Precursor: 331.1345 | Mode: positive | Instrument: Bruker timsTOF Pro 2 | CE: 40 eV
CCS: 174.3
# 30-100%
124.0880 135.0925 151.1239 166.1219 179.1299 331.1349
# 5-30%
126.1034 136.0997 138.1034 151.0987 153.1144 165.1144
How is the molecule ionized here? [M+H]+. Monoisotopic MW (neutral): 330.1263. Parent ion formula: C15H19N6OS+. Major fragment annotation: 179.1299 C9H15N4+; 135.0925 C8H11N2+; 124.0880 C6H10N3+. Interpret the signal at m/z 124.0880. C6H10N3+. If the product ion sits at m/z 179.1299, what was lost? C6H4N2OS. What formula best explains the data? C15H18N6OS. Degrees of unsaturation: 10. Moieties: amide, tertiary amine, nitrile, thiophene. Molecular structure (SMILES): CC(C)c1nnc2n1CCN(CC(=O)Nc1sccc1C#N)C2.
